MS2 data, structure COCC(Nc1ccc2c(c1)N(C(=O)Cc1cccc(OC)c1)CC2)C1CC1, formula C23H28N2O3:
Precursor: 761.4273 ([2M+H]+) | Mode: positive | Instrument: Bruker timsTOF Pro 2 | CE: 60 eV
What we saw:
strong (>30%): 283.145 [C17H19N2O2+] 135.092 [C8H11N2+]
medium (5-30%): 295.144 [C18H19N2O2+] 67.054 [C5H7+] 349.192 [C22H25N2O2+] 201.139 [C13H17N2+] 147.093 [C9H11N2+] 121.065 [C8H9O+] 99.080 [C6H11O+]
weak (<5%): 159.092 [C10H11N2+] 307.144 [C19H19N2O2+]
Ion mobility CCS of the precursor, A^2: 270.2
